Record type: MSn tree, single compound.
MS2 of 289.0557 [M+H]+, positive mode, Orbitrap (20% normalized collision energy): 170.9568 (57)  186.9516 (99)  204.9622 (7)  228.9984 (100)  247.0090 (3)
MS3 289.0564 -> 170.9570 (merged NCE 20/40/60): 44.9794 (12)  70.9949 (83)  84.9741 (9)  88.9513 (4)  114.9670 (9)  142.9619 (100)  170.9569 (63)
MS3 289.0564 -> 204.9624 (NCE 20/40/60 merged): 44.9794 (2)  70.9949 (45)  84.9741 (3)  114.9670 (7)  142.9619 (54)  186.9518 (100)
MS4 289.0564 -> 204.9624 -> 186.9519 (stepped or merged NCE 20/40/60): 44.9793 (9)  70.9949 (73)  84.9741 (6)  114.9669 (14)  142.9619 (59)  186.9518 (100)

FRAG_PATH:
C12H17O4S2+ -(C6H14O2)-> C6H3O2S2+
C12H17O4S2+ -(C6H12)-> C6H5O4S2+ -(H2O)-> C6H3O3S2+
{"formula": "C12H16O4S2", "name": "malotilate", "smiles": "CC(C)OC(=O)C(C(=O)OC(C)C)=C1SC=CS1"}
